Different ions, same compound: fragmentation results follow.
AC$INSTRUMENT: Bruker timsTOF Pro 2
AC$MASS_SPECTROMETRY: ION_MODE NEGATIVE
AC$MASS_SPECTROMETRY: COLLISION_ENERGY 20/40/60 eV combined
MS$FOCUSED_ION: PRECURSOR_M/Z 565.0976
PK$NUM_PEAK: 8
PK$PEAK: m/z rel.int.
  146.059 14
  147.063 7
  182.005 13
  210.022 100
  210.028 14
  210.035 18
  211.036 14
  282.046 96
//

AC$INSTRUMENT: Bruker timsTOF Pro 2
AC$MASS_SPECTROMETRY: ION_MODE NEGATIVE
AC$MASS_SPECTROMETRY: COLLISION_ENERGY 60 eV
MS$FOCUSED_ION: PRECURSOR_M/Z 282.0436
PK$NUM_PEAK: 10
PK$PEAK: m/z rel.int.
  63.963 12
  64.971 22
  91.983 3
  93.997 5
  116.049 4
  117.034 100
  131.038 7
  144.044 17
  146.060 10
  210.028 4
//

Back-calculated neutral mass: 283.0524 from 565.0976 as [2M-H]-, 283.0509 from 282.0436 as [M-H]-.
{"formula": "C12H13NO5S", "fragments": "from the [M-H]- precursor, 117.034 C8H5O-; 93.997 CH4NO2S-; 91.983 CH2NO2S-; 64.971 HO2S-; 63.963 O2S-", "smiles": "CN(CCC(=O)O)S(=O)(=O)c1cccc2ccoc12"}
